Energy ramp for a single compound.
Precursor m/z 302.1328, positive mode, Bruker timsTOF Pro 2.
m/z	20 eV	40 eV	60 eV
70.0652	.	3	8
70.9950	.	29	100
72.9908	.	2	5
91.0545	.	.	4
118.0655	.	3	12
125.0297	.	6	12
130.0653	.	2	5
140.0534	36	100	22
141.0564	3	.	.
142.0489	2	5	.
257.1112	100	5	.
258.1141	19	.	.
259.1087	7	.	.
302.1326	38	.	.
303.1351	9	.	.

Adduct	[M+H]+
Fragments	257.1112 C15H17N2S+; 140.0534 C7H10NS+; 125.0297 C6H7NS+; 118.0655 C8H8N+
Formula	C16H19N3OS
Smiles	CCCc1nc(CN2c3ccccc3CC2C(N)=O)cs1
Name	(2S)-1-[(2-propyl-1,3-thiazol-4-yl)methyl]-2,3-dihydro-1H-indole-2-carboxamide
